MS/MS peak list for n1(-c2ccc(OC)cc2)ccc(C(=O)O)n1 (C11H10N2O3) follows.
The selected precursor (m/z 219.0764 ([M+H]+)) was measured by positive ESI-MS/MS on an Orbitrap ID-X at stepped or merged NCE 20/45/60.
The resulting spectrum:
219.0765 999
201.0658 219
173.0708 24
159.0551 39
158.0472 466
157.0395 35
146.0598 38
142.0524 207
130.0523 334
129.0445 83
118.0648 40
114.0336 37
103.0414 55
95.0489 24
91.0539 29
79.0413 25
